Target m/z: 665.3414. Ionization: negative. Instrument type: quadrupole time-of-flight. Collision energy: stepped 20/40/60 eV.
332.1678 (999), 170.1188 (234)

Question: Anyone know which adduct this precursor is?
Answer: [2M-H]-
Question: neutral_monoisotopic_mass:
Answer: 333.1740
Question: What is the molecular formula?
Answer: C19H24FNO3
Question: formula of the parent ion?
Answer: C38H47F2N2O6-
Question: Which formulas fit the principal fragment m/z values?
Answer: 170.1188 C9H16NO2-
Question: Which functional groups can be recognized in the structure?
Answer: carboxylic acid; amide; benzene ring; piperidine; aryl fluoride
Question: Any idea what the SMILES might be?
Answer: CC(C)(C(=O)O)C1CCCN(C(=O)C2CCc3cc(F)ccc32)C1
